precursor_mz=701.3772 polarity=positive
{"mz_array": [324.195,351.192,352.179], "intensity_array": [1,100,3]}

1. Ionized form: [2M+H]+
2. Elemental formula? C19H22N6O
3. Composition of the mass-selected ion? C38H45N12O2+
4. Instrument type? Bruker timsTOF Pro 2
5. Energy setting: 20 eV
6. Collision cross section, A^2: 257.3
